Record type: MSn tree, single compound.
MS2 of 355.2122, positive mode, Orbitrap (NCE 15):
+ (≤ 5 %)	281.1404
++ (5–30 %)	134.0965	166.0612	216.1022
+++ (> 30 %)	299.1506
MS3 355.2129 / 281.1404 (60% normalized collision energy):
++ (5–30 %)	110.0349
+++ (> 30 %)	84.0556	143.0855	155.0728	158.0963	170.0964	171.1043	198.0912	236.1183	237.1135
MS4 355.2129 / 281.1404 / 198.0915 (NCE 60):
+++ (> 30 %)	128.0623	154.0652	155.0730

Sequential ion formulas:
C20H27N4O2+, minus C4H10O gives C16H17N4O+, minus C3H5N3 gives C13H12NO+
adduct	[M+H]+
formula	C20H26N4O2
smiles	Cc1cccc(N2CC(C(=O)Nc3ccnn3C(C)(C)C)CC2=O)c1C
